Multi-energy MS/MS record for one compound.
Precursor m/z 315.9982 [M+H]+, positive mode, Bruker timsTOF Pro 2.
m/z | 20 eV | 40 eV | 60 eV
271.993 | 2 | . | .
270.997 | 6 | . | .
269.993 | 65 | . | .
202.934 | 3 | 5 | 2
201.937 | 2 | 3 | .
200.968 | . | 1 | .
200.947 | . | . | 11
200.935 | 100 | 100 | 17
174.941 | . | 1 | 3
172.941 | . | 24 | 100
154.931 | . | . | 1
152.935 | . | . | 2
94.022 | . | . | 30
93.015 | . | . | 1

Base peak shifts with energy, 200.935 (C7H3BrFO+) first, then 172.941 (C6H3BrF+) at the top of the ramp.
Molecular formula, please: C12H11BrFNO3. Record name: 1-(2-bromo-5-fluorobenzamido)cyclobutane-1-carboxylic acid. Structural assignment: O=C(NC1(C(=O)O)CCC1)c1cc(F)ccc1Br.
